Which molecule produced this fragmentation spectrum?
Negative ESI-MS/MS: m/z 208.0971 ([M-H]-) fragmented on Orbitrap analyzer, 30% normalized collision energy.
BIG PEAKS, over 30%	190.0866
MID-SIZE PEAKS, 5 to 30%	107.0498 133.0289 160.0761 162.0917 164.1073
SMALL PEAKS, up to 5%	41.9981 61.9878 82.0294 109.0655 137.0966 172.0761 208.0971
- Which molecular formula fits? C11H15NO3
- Name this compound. 6-(cyclopropylcarbamoyl)cyclohex-3-ene-1-carboxylic Acid
- Write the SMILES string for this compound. O=C(O)C1CC=CCC1C(=O)NC1CC1
